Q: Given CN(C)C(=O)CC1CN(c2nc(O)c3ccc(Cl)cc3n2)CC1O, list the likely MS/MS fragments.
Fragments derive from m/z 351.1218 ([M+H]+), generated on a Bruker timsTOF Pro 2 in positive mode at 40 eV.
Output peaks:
351.123 3
306.065 8
288.054 14
270.044 20
260.059 35
246.044 100
220.028 7
208.028 7
196.028 4
179.001 15
154.005 3
138.092 9
112.076 4
72.045 3
